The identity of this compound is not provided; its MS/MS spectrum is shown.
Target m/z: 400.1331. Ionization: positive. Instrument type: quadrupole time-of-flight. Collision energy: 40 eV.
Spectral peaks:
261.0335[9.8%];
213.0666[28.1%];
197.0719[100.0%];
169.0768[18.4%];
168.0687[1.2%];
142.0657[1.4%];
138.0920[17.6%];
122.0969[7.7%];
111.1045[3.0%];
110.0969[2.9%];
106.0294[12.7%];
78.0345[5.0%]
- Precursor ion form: [M+H]+
- Suggest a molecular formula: C20H21N3O4S
- SMILES: O=C(Nc1ccc(S(=O)(=O)N2CC3CC4CC3C2C4O)cc1)c1ccccn1
